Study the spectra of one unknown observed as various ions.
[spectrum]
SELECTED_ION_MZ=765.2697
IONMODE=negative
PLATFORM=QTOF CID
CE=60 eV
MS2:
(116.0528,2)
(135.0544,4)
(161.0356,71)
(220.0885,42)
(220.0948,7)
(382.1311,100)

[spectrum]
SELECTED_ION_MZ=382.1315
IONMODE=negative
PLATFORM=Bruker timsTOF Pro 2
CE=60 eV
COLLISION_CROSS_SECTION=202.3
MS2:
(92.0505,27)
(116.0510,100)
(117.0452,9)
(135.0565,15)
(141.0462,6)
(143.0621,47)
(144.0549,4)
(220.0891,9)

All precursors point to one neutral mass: 383.1385 from 765.2697 as [2M-H]-; 383.1388 from 382.1315 as [M-H]-.
Identify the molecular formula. C22H17N5O2
Identify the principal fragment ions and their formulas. from the [2M-H]- precursor, 382.1311 C22H16N5O2-; 220.0885 C14H10N3-; 161.0356 C8H5N2O2-; 135.0544 C7H7N2O-
Report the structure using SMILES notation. NC(=O)c1ccc(NC(=O)c2cn(-c3ccccc3)nc2-c2cccnc2)cc1
